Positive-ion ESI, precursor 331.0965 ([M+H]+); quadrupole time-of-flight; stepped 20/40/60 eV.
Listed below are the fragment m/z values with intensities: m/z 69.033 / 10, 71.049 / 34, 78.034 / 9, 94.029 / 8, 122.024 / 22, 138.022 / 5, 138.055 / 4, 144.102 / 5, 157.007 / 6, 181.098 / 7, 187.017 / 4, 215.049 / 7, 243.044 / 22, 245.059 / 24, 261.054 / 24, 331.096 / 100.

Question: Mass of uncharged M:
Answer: 330.0886
Question: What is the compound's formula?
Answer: C13H18N2O6S
Question: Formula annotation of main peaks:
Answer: 261.054 C9H13N2O5S+; 245.059 C9H13N2O4S+; 71.049 C4H7O+
Question: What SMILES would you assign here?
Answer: CC(COC1CCOC1)NS(=O)(=O)c1ccc(C(=O)O)nc1
